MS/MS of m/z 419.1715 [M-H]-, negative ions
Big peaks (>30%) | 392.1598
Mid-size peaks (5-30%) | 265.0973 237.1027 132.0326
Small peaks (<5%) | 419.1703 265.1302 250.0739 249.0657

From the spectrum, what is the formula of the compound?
C23H24N4O4
Best-matching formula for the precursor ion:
C23H23N4O4-
Which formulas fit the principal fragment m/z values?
392.1598 C22H22N3O4-, 265.0973 C16H13N2O2-, 132.0326 C7H4N2O-
Which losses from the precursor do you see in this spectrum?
CHN (hydrogen cyanide) to 392.1598
Structural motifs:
amide, secondary amine, nitrile, benzene ring
What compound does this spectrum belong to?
brensocatib
What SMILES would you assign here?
Cn1c(=O)oc2ccc(-c3ccc(CC(C#N)NC(=O)C4CNCCCO4)cc3)cc21
Instrument:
Orbitrap ID-X, MSn scans merged into one pseudo-MS2
Collision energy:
stepped or merged NCE 15/20/40/60
